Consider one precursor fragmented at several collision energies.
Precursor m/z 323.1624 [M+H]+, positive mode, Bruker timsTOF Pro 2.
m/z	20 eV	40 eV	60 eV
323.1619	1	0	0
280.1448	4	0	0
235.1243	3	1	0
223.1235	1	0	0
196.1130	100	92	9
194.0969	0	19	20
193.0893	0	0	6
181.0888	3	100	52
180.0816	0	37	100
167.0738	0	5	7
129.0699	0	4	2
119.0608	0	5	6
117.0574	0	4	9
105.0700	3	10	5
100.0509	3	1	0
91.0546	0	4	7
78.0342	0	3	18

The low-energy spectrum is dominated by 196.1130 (C14H14N+), the high-energy spectrum by 180.0816 (C13H10N+).
{"fragments": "196.1130 C14H14N+, 194.0969 C14H12N+, 181.0888 C13H11N+, 180.0816 C13H10N+, 78.0342 C5H4N+", "formula": "C17H18N6O", "smiles": "Cc1ccc(CC(NC(=O)Cn2cnnn2)c2ccccn2)cc1"}
